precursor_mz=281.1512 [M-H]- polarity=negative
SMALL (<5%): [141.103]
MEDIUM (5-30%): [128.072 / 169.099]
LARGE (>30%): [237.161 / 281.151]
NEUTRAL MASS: 282.1580
CANDIDATE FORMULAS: C14H22N2O4 (+1.8 ppm), C12H24F2N2OS (+2.6 ppm), C15H18N6 (-2.9 ppm), C12H27FN2S2 (-5.3 ppm), C14H25ClF2O (+8.1 ppm); 17 CHNOPSFCl formulas within 10 ppm
FORMULA: C14H22N2O4
PRECURSOR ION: C14H21N2O4-
GROUPS: carboxylic acid, amide, lactam, pyrrolidine
SMILES: C1CCN(C(=O)CN2CCCCCC2=O)C1CC(=O)O
INSTRUMENT: Bruker timsTOF Pro 2
COLLISION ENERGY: 20 eV
CCS: 170.2
